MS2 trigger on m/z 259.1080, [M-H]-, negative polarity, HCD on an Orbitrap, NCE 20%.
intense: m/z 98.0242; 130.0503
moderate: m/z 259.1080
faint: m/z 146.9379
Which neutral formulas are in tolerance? C10H20F3O2P (-0.1 ppm), C9H17ClN6O (+0.2 ppm), C14H16N2O3 (-3.1 ppm), C6H18ClFN6O2 (-4.2 ppm); 10 CHNOPSFCl formulas within 5 ppm. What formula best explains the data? C14H16N2O3. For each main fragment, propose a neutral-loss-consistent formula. 130.0503 C5H8NO3-; 98.0242 C4H4NO2-. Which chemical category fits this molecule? Organic acids and derivatives / Carboxylic acids and derivatives. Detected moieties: ester, amide, methoxy, benzene ring, indole. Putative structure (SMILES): c1(CC(NC(C)=O)C(=O)OC)c[nH]c2ccccc12.
